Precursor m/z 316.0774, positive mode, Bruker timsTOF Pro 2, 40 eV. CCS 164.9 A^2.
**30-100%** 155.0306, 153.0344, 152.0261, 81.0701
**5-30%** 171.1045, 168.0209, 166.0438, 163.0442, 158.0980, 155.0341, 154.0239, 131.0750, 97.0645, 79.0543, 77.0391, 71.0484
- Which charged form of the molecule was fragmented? [M+H]+
- Formula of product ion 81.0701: C6H9+
- Determine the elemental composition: C14H18ClNO3S
- What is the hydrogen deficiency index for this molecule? 6
- Notes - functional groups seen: aniline nitrogen, sulfonamide, benzene ring, aryl chloride
- Any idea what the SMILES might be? O=S(=O)(CCC1CCCO1)N1CCc2c(Cl)cccc21
- Proposed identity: 4-chloro-1-[2-(oxolan-2-yl)ethanesulfonyl]-2,3-dihydro-1H-indole
